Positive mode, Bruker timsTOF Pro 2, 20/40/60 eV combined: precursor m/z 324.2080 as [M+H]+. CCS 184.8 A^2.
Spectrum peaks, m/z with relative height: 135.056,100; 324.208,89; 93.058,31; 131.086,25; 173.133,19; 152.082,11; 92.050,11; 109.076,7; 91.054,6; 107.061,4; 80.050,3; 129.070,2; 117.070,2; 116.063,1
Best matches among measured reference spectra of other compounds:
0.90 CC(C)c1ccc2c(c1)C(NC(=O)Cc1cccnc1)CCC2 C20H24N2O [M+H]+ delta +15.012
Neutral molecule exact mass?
323.1998
Which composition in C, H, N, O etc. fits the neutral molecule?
C20H25N3O
Proposed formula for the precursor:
C20H26N3O+
What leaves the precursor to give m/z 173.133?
C7H9N3O
Annotation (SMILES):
CC(C)c1ccc2c(c1)C(NC(=O)NCc1cccnc1)CCC2
